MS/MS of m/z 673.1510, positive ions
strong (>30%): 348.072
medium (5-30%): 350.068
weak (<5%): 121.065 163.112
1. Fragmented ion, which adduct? [2M+Na]+
2. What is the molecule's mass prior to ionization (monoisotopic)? 325.0806
3. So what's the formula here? C15H19NO3S2
4. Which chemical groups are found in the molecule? sulfonamide; benzene ring; thiophene
5. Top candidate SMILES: Cc1ccc(CNS(=O)(=O)c2ccsc2)c(OC(C)C)c1
6. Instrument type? Bruker timsTOF Pro 2
7. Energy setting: stepped 20/40/60 eV
8. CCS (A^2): 243.2
